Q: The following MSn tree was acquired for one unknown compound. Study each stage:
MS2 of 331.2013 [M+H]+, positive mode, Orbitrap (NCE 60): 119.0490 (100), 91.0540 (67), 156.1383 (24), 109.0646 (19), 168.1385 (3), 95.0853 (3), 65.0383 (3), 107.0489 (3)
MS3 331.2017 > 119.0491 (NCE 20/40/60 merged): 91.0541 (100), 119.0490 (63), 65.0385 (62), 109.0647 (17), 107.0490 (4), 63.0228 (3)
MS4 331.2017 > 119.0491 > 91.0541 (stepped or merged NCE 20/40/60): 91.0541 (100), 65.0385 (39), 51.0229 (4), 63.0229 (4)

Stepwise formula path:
C19H27N2O3+ -(C11H20N2O2)-> C8H7O+ -(CO)-> C7H7+
Give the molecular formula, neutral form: C19H26N2O3. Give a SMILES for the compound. Cc1ccccc1C(=O)NCC(=O)N1CCC(C2CCOCC2)C1.
